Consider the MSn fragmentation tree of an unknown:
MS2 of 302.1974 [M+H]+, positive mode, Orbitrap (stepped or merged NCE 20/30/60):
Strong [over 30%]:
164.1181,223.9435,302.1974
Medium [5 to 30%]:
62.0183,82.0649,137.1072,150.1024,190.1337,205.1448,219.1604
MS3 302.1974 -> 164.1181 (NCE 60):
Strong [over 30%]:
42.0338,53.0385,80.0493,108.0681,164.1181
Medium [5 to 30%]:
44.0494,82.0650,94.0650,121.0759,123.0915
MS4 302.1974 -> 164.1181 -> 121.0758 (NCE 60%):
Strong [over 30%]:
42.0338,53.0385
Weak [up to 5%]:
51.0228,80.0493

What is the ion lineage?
C16H24N5O+ -(C7H10N2O)-> C9H14N3+ -(C2H5N)-> C7H9N2+
{"formula": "C16H23N5O", "smiles": "Cc1nc(C)c(C)c(N2CCN(Cc3cc(C)on3)CC2)n1"}
